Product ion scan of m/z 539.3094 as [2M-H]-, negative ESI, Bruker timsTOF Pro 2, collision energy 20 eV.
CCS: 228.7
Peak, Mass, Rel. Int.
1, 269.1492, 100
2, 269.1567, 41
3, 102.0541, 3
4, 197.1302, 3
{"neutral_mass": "270.1580", "formula": "C13H22N2O4", "fragments": "269.1492 C13H21N2O4-, 102.0541 C4H8NO2-", "smiles": "CC(C)C(C(=O)N(C)CCC(=O)O)N1CCCC1=O"}
